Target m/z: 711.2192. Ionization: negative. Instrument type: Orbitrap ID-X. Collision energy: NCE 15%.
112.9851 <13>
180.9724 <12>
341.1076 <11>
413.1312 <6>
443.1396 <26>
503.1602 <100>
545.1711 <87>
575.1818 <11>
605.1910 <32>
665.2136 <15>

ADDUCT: [M+HCOO]-
FORMULA: C24H42O21
NEUTRAL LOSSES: CH2O2 (formic acid from the adduct) to 665.2136
CLASS: Carbohydrates and carbohydrate conjugates
NP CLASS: Carbohydrates / Saccharides / Polysaccharides
GROUPS: alcohol; glycoside
SMILES: OCC1OC(OCC2OC(OCC3OC(OCC4OC(O)C(O)C(O)C4O)C(O)C(O)C3O)C(O)C(O)C2O)C(O)C(O)C1O
NAME: Isomaltotetraose
